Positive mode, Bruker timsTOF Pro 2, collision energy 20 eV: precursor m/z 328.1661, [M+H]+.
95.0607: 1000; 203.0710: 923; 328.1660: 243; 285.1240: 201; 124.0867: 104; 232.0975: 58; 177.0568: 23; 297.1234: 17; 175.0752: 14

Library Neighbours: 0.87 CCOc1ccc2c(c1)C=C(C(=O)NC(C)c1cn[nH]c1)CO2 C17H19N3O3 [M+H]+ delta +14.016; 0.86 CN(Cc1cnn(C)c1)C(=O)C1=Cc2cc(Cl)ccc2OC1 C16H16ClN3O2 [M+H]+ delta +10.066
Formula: C18H21N3O3
Fragments: 232.0975 C13H14NO3+, 203.0710 C12H11O3+, 124.0867 C6H10N3+, 95.0607 C5H7N2+
Groups: amide; benzene ring; pyrazole
Smiles: CCOc1ccc2c(c1)C=C(C(=O)N(C)Cc1cnn(C)c1)CO2
